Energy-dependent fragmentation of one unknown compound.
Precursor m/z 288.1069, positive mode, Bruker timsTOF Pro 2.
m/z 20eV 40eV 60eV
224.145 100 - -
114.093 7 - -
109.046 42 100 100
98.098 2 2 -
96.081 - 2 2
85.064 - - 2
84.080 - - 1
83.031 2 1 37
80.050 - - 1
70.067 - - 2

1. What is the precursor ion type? [M+H]+
2. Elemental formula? C13H18FNO3S
3. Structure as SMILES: O=S(=O)(Cc1cccc(F)c1)N1CCCC(CO)C1
